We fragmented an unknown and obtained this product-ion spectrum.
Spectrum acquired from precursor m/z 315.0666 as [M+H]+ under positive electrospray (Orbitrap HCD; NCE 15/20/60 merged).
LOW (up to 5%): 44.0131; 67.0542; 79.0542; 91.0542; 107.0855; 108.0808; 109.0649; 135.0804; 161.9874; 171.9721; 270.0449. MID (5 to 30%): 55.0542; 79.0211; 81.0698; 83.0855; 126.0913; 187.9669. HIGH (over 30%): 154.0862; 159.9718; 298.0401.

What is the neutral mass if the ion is [M+H]+? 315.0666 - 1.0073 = 314.0593 Da.
We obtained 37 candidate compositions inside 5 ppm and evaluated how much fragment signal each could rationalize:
C9H13ClF2N4O4 0.0 ppm, 98%
C8H13F2N4O5P +0.5 ppm, 98%
C14H16Cl2N2O2 +1.4 ppm, 98%
Parsimony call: C14H16Cl2N2O2 (+1.4 ppm, RDBE 7) beats C9H13ClF2N4O4, which covers the fragments equally but needs more heteroatom kinds.
Here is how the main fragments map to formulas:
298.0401 C14H14Cl2NO2+, loss of ammonia (H3N)
159.9718 C6H4Cl2N+, loss of C8H13NO2
154.0862 C8H12NO2+, loss of C6H5Cl2N
83.0855 C6H11+, loss of C8H6Cl2N2O2
55.0542 C4H7+, loss of C10H10Cl2N2O2
Our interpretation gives Lu AF21934 (C14H16Cl2N2O2): C(=O)(Nc1ccc(Cl)c(Cl)c1)C1CCCCC1C(N)=O
